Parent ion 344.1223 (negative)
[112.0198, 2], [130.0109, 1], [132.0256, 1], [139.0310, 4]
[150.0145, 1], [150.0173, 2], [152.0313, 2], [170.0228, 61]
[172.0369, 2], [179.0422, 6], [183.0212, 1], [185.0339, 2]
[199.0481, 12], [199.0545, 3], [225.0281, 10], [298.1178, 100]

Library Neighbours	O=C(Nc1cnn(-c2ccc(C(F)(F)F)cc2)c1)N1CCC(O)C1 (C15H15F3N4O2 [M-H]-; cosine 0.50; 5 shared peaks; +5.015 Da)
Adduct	[M+HCOO]-
Formula	C14H16F3N3O
Fragments	298.1178 C14H15F3N3O-; 199.0481 C9H6F3N2-; 170.0228 C8H3F3N-
Smiles	CC(C)(C)NC(=O)CNc1ccc(C#N)c(C(F)(F)F)c1
Instrument	Bruker timsTOF Pro 2
Collision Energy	stepped 20/40/60 eV
Ccs	173.9
